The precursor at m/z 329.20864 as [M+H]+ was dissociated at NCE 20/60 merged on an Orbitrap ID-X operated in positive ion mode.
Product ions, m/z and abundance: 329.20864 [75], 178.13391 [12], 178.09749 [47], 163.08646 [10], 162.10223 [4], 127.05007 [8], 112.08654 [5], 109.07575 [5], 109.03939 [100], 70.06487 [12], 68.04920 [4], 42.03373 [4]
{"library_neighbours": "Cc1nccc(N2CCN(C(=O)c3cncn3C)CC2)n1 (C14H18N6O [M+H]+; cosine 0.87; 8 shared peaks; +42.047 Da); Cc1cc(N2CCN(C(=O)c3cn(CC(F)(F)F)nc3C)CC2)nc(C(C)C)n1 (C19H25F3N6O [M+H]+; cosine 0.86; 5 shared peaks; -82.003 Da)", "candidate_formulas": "C9H26ClFN10 (-0.3 ppm), C17H24N6O (+0.6 ppm), C17H32N2S2 (+2.0 ppm), C16H28N2O5 (+4.7 ppm); 13 CHNOPSFCl formulas within 5 ppm", "formula": "C17H24N6O", "smiles": "Cc1cc(N2CCN(C(=O)c3ccnn3C)CC2)nc(C(C)C)n1"}
